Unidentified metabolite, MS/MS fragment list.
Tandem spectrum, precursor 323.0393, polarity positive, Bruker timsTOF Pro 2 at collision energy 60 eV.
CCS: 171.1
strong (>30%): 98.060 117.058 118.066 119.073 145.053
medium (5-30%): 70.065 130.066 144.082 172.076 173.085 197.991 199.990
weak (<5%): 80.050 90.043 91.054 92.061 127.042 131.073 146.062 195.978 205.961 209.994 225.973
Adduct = [M+H]+
Formula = C14H15BrN2O2
Smiles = CN1CC(C(=O)N2CCc3cc(Br)ccc32)CC1=O
